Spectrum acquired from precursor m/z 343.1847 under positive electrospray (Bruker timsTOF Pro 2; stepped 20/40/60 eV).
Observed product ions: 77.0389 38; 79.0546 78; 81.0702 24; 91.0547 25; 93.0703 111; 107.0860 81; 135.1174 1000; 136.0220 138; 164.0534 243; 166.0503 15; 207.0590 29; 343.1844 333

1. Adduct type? [M+H]+
2. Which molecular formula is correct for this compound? C20H26N2OS
3. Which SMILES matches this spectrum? O=C(CN1CCSc2ccccc21)NC12CC3CC(CC(C3)C1)C2
